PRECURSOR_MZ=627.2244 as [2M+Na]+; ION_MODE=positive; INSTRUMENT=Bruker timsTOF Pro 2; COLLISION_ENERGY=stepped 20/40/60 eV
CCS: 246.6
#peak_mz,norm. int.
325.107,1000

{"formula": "C15H15FN4O2"}
